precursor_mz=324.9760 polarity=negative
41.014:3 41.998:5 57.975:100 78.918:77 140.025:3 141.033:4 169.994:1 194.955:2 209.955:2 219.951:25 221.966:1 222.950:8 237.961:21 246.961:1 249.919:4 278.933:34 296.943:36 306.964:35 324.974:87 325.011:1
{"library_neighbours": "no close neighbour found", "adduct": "[M-H]-", "formula": "C11H11BrN4OS", "fragments": "306.964 C11H8BrN4S-, 296.943 C9H6BrN4OS-, 278.933 C9H4BrN4S-, 219.951 C8H3BrN3-, 78.918 Br-", "neutral_losses": "H2O (water) to 306.964; C2H4 (ethylene) to 296.943", "class": "Aryl thioethers", "groups": "aniline nitrogen; thioether; benzene ring; aryl bromide", "smiles": "CCSc1nc(=O)c(-c2cc(Br)ccc2N)n[nH]1", "instrument": "Orbitrap ID-X, MSn scans merged into one pseudo-MS2", "collision_energy": "NCE 20/30/40/60 merged"}
